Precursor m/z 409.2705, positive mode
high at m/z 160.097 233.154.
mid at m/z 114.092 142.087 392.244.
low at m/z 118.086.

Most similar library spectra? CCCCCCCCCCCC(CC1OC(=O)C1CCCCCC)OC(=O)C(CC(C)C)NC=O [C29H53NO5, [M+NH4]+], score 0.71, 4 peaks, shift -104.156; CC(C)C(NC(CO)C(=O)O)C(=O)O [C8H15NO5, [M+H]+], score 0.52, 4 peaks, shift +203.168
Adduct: [M+NH4]+
Best-fit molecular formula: C22H33NO5
Which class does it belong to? Organoheterocyclic compounds > Naphthofurans
Any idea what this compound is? Purpuride
Elucidated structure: CC(=O)NC(C(=O)OC1CCC(C)(C)C2CCC3=C(COC3=O)C12C)C(C)C
In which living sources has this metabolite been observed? Penicillium purpurogenum
Which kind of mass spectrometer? Orbitrap ID-X
Which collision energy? 20% (normalized)
